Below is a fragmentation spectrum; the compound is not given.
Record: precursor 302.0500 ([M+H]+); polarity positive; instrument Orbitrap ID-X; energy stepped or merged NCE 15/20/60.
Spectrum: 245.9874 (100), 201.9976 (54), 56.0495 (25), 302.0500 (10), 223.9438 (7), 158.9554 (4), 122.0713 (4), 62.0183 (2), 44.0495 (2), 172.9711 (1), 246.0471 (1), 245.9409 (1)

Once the [M+H]+ adduct is accounted for, M = 302.0500 - 1.0073 = 301.0427 Da.
Allowing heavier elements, C11H16BrN3O2 fits at +0.4 ppm (RDBE 5).
Reading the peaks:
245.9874 C7H9BrN3O2+, loss of butene (C4H8)
201.9976 C6H9BrN3+, loss of C5H8O2 (Boc group as isobutene + CO2)
158.9554 C4H4BrN2+, loss of C7H13NO2
122.0713 C6H8N3+, loss of C5H9BrO2
56.0495 C3H6N+, loss of C8H11BrN2O2
Proposed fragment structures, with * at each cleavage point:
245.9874 *OC(=O)N1CCn2c(Br)cnc2C1
201.9976 *N1CCn2c(Br)cnc2C1
122.0713 *c1cnc2n1CCN(*)C2
Conclusion: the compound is CC(C)(C)OC(=O)N1CCn2c(Br)cnc2C1, formula C11H16BrN3O2.
